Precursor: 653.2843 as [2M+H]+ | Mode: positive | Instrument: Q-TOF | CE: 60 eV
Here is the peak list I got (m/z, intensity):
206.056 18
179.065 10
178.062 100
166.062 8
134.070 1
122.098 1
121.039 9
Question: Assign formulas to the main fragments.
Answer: 206.056 C9H8N3O3+, 178.062 C8H8N3O2+, 121.039 C6H5N2O+
Question: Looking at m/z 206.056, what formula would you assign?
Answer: C9H8N3O3+
Question: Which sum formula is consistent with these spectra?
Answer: C17H18N4O3
Question: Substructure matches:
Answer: amide, nitrile, benzene ring, pyrimidine
Question: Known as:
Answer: 2-(5-cyano-3,4-dimethyl-2,6-dioxo-1,2,3,6-tetrahydropyrimidin-1-yl)-N-(2,4-dimethylphenyl)acetamide
Question: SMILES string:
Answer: Cc1ccc(NC(=O)Cn2c(=O)c(C#N)c(C)n(C)c2=O)c(C)c1
